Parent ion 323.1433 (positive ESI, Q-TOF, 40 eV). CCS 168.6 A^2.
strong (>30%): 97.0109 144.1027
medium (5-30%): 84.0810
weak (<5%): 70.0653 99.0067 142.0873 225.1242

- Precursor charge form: [M+H]+
- Possible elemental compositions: C16H22N2O3S (+2.8 ppm), C15H27ClO3S (-2.9 ppm), C13H21ClF2N4O (-3.6 ppm), C9H19FN8O2S (+7.6 ppm), C16H25ClF2S (+8.3 ppm); 45 CHNOPSFCl formulas within 10 ppm
- Neutral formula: C16H22N2O3S
- Top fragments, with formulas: 144.1027 C7H14NO2+, 97.0109 C5H5S+, 84.0810 C5H10N+
- Class-specific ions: 70.0653 = pyrrolinium (proline/pyrrolidine immonium)
- Connectivity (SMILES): Cc1cc(C2CCCN2CC(O)COCc2cccs2)on1
